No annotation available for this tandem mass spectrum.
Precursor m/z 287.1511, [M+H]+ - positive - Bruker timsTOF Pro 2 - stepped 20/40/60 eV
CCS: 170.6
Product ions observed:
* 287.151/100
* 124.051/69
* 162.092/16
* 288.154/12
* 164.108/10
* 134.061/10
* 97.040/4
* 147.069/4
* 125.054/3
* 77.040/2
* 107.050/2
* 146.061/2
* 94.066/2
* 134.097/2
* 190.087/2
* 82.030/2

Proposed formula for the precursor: C15H19N4O2+
From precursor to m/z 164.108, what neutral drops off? C5H5N3O
Peaks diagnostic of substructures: 77.040 = phenyl
What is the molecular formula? C15H18N4O2
Sum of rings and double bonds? 9
Putative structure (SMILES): Cc1ccc2c(c1)OC(C)CN2C(=O)c1cnn(C)c1N
